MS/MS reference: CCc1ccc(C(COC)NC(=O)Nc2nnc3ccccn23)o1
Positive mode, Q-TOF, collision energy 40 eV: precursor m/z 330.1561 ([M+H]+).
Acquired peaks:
(93.0451 22), (94.0527 18), (123.0807 7) (C8H11O+), (135.0672 94) (C6H7N4+), (153.0915 4) (C9H13O2+), (161.0464 100) (C7H5N4O+)
